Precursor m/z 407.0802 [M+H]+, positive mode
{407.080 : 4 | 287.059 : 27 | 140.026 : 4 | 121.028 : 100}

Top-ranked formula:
C22H15ClN2O4
Determine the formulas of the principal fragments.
287.059 C15H12ClN2O2+; 140.026 C7H7ClN+; 121.028 C7H5O2+
Chemical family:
Anilides
Which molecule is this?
CPPHA
Deduced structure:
O=C(Nc1ccc(Cl)cc1CN1C(=O)c2ccccc2C1=O)c1ccccc1O
Instrument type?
Orbitrap ID-X
CE:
NCE 15%
